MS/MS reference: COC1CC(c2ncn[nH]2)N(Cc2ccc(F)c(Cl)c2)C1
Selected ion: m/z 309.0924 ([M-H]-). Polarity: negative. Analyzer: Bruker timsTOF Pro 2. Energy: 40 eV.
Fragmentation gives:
<mz_values>81.0336 92.0258 94.0415 107.0492 118.0414 120.0561 133.0515 133.0542 134.0604 277.0622 309.0895</mz_values>
<intensity_values>100 2 10 6 40 51 16 6 12 5 2</intensity_values>
